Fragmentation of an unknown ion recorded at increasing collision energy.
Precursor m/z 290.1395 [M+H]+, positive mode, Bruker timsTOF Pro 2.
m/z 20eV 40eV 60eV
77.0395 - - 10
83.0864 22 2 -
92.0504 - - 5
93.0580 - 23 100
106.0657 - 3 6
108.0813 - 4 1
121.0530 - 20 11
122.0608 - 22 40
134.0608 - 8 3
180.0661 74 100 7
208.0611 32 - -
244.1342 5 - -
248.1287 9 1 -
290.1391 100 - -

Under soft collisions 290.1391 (C16H20NO4+) leads; under hard collisions 93.0580 (C6H7N+) leads.
1. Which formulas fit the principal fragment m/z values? 208.0611 C10H10NO4+, 180.0661 C9H10NO3+, 122.0608 C7H8NO+, 121.0530 C7H7NO+, 93.0580 C6H7N+, 83.0864 C6H11+
2. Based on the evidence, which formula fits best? C16H19NO4
3. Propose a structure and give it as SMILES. Cc1cc(OCC(=O)O)ccc1NC(=O)CC1C=CCC1
4. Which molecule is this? 2-{4-[2-(cyclopent-2-en-1-yl)acetamido]-3-methylphenoxy}acetic acid
